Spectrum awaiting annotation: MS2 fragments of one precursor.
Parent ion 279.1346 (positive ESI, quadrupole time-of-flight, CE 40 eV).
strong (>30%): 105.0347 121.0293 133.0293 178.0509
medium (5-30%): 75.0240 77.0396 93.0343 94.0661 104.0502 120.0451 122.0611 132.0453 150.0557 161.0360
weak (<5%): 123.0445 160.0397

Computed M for [M+H]+: 279.1346 - 1.0073 = 278.1273
10 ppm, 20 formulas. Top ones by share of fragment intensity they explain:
C14H18N2O4 +2.4 ppm, 93%
C9H19ClN6O2 +5.5 ppm, 36%
C8H19N6O3P +6.1 ppm, 50%
Record: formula C14H18N2O4; mass accuracy +2.4 ppm; RDBE 7; chosen by fragment support.
With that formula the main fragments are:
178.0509 C9H8NO3+, loss of C5H11NO
133.0293 C8H5O2+, loss of C6H14N2O2
132.0453 C8H6NO+, loss of C6H13NO3
121.0293 C7H5O2+, loss of C7H14N2O2
105.0347 C7H5O+, loss of C7H14N2O3; benzoyl
Final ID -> CN(C(=O)c1cccc(OCC(N)=O)c1)C1(CO)CC1 | C14H18N2O4
